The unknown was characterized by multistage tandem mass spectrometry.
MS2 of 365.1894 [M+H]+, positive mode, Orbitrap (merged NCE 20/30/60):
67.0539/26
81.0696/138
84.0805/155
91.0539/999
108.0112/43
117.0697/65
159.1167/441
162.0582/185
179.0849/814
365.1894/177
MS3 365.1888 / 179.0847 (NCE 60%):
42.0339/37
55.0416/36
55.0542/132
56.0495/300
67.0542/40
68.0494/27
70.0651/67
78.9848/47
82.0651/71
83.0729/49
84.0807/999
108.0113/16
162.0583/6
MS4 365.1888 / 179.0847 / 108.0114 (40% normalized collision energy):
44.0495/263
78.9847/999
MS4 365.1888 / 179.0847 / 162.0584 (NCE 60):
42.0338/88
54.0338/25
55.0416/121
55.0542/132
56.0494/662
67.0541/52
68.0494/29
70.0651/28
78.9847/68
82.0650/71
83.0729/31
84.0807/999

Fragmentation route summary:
C19H29N2O3S+, minus C13H14O gives C6H15N2O2S+, minus C4H9N gives C2H6NO2S+
C19H29N2O3S+, minus C13H14O gives C6H15N2O2S+, minus H3N gives C6H12NO2S+
Write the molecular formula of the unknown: C19H28N2O3S. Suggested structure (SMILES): CS(=O)(=O)N1CCCC1CNC(=O)C1CCC(c2ccccc2)CC1.
